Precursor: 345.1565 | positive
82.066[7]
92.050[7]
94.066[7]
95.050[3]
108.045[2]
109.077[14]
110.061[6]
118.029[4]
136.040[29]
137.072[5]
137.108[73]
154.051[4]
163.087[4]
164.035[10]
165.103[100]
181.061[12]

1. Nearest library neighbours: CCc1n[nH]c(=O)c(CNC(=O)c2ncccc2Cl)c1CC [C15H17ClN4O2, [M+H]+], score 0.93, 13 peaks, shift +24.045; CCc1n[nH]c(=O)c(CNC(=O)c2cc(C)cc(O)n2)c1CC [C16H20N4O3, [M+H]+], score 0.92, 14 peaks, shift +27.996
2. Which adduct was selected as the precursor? [M+H]+
3. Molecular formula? C17H20N4O4
4. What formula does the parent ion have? C17H21N4O4+
5. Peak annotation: 181.061 C8H9N2O3+, 165.103 C9H13N2O+, 137.108 C8H13N2+, 136.040 C7H6NO2+, 109.077 C6H9N2+
6. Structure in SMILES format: C(C)c1c(CC)n[nH]c(=O)c1CNC(=O)c1ccc(C(=O)O)c(C)n1
7. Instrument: Bruker timsTOF Pro 2
8. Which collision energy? 40 eV
9. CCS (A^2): 185.2
